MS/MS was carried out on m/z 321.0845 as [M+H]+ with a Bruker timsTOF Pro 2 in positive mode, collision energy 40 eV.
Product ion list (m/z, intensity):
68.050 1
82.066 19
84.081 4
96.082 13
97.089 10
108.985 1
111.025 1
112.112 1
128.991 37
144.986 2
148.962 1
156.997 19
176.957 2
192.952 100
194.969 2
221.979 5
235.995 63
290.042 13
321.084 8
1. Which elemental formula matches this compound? C13H18ClFN2O2S
2. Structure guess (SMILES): CNCC1CCCN(S(=O)(=O)c2cc(F)ccc2Cl)C1
